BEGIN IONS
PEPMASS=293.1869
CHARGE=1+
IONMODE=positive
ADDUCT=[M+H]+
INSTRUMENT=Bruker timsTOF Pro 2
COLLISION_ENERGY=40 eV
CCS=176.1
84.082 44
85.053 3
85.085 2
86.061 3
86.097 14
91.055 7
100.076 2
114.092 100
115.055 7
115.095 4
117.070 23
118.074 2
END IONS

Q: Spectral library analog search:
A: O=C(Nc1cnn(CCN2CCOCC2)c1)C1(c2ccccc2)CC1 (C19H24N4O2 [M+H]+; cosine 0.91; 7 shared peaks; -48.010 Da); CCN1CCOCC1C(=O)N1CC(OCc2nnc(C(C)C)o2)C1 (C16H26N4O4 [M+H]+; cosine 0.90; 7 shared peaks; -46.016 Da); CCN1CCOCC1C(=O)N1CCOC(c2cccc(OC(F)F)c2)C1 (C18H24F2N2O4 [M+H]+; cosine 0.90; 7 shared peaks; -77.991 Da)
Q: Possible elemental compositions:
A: C9H24N8OS (+0.8 ppm), C15H29ClO3 (-3.1 ppm), C16H24N2O3 (+3.2 ppm), C14H21FN6 (-5.3 ppm), C10H25N6O2P (+6.7 ppm); 14 CHNOPSFCl formulas within 10 ppm
Q: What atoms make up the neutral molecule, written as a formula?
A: C16H24N2O3
Q: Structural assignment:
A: CCN1CCOC(C(=O)NCC(O)Cc2ccccc2)C1
